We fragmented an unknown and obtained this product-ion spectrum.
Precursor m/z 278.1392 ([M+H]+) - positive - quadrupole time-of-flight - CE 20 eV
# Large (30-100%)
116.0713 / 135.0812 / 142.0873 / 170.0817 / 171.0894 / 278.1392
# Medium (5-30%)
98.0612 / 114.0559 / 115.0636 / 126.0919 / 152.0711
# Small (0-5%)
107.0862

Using [M+H]+, the arithmetic 278.1392 - 1.0073 gives 277.1319 Da for M.
Note: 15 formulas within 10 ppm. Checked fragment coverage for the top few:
C8H19N7O2S -0.6 ppm, 67%
C15H19NO4 +1.9 ppm, 100%
C9H20N5O3P +5.6 ppm, 100%
C8H16FN7O3 +7.4 ppm, 100%
Result: C15H19NO4 (+1.9 ppm, RDBE 7). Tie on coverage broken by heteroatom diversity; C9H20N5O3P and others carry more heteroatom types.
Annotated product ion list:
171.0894 C8H13NO3+, loss of C7H7O
170.0817 C8H12NO3+, loss of C7H8O
142.0873 C7H12NO2+, loss of C8H8O2
135.0812 C9H11O+, loss of C6H9NO3
116.0713 C5H10NO2+, loss of C10H10O2
Our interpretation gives 1-[2-(3-methylphenoxy)propanoyl]pyrrolidine-3-carboxylic acid (C15H19NO4): O=C(C(C)Oc1cccc(C)c1)N1CCC(C(=O)O)C1
